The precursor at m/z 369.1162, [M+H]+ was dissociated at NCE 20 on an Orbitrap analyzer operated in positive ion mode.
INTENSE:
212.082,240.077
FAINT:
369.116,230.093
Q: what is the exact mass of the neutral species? 368.1085. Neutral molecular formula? C19H14F2N4O2. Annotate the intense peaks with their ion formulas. 240.077 C13H10N3O2+; 212.082 C12H10N3O+. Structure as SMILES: c1c(F)ccc(NC(=O)Cn2c(-c3nnc(C)o3)cc3ccccc32)c1F.
